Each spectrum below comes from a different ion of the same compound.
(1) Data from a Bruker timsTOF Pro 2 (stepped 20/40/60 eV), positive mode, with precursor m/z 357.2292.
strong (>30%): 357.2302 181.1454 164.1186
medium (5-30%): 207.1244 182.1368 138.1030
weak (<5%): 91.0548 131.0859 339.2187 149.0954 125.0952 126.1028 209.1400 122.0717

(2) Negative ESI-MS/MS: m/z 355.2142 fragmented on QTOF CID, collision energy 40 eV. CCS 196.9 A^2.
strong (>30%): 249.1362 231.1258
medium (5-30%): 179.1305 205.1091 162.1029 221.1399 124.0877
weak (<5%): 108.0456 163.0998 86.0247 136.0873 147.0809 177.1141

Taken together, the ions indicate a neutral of 356.2219 from 357.2292 as [M+H]+, 356.2215 from 355.2142 as [M-H]-.
- What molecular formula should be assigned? C20H28N4O2
- Assigned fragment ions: from the [M+H]+ precursor, 207.1244 C10H15N4O+; 181.1454 C9H17N4+; 164.1186 C9H14N3+; 138.1030 C7H12N3+; 91.0548 C7H7+
- What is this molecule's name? 2-hydroxy-2-methyl-3-phenyl-N-[2-(propan-2-yl)-5H,6H,7H,8H-[1,2,4]triazolo[1,5-a]pyridin-6-yl]butanamide
- Identify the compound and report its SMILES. CC(C)c1nc2n(n1)CC(NC(=O)C(C)(O)C(C)c1ccccc1)CC2
